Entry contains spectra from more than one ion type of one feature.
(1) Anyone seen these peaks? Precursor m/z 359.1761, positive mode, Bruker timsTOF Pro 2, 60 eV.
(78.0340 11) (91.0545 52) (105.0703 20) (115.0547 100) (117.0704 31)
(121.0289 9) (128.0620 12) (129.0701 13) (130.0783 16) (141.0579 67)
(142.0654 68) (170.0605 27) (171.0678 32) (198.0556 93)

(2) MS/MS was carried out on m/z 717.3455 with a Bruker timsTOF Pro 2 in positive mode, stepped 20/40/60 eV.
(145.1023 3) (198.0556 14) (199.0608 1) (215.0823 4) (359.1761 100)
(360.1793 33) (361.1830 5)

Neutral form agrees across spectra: 358.1688 from 359.1761 as [M+H]+, 358.1691 from 717.3455 as [2M+H]+.
Which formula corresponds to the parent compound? C23H22N2O2. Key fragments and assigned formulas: from the [2M+H]+ precursor, 359.1761 C23H23N2O2+, 215.0823 C12H11N2O2+, 198.0556 C12H8NO2+, 145.1023 C11H13+. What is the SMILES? CC1(Cc2ccccc2)CN(C(=O)c2ccc(Oc3cccnc3)cc2)C1. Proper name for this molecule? 3-[4-(3-benzyl-3-methylazetidine-1-carbonyl)phenoxy]pyridine.
